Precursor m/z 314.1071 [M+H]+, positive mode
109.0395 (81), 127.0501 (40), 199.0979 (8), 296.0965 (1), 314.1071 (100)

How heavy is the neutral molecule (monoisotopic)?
313.0997
Formula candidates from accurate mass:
C9H14F3N5O4 (+0.1 ppm), C15H15N5OS (+0.3 ppm), C10H19NO10 (-3.4 ppm), C9H18Cl2FN7 (+4.3 ppm); 22 CHNOPSFCl formulas within 5 ppm
Molecular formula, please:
C15H15N5OS
Substructure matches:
amide, aniline nitrogen, benzene ring, pyrazole, thiazole
Candidate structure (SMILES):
Cc1csc(Nc2ccc(NC(=O)c3ccn(C)n3)cc2)n1
Instrument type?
Orbitrap ID-X
Energy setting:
20% (normalized)
